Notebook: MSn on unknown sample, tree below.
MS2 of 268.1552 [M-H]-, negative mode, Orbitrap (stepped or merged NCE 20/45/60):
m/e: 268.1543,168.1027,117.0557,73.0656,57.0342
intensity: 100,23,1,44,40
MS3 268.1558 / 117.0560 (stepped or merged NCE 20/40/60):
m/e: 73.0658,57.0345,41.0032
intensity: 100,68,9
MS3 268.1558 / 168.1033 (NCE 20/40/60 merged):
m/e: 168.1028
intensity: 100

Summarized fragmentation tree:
C14H22NO4-, minus C5H8O2 gives C9H14NO2-
{"formula": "C14H23NO4", "smiles": "CC(C)(C)OC(=O)N1CC(C(=O)O)C2(CCCC2)C1"}
